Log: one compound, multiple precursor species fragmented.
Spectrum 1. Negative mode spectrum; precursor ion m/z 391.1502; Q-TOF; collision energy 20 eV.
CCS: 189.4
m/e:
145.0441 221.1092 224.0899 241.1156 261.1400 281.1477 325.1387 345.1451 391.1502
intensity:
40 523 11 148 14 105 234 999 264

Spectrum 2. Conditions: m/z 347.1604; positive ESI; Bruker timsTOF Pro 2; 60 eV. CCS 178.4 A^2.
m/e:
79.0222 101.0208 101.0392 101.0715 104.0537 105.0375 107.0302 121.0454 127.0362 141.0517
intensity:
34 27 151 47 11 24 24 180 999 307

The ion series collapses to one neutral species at 346.1520 from 391.1502 as [M+HCOO]-, 346.1531 from 347.1604 as [M+H]+.
- Formula: C16H24F2N2O2S
- Major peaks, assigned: from the [M+H]+ precursor, 127.0362 C7H5F2+; 101.0715 C4H9N2O+; 79.0222 C2H7OS+
- Structure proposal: CC(CS(C)=O)NC(=O)NC(c1ccc(F)cc1F)C(C)(C)C
- Give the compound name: 1-[1-(2,4-difluorophenyl)-2,2-dimethylpropyl]-3-(1-methanesulfinylpropan-2-yl)urea
